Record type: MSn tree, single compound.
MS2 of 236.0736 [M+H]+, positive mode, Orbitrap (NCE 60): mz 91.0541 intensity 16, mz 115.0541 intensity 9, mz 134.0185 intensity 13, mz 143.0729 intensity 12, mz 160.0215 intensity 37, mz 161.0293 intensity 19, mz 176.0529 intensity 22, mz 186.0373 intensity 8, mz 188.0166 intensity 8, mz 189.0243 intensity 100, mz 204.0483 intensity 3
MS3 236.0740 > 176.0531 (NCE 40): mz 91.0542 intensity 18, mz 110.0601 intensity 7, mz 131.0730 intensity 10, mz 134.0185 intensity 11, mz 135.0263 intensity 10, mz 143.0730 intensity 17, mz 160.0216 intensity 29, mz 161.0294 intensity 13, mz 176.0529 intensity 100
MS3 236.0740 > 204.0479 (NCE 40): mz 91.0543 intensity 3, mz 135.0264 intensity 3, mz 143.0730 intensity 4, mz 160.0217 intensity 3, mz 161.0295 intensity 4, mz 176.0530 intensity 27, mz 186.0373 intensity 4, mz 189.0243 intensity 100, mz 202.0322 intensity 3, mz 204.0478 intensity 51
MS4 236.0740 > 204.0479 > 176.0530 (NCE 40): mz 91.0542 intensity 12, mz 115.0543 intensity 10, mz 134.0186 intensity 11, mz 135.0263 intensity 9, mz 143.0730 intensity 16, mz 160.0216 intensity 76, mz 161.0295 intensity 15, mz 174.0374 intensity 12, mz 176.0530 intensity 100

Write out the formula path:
C12H14NO2S+ -(C2H4O2)-> C10H10NS+
C12H14NO2S+ -(CH4O)-> C11H10NOS+ -(CO)-> C10H10NS+
{"formula": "C12H13NO2S", "smiles": "COC(=O)c1sccc1-n1c(C)ccc1C"}
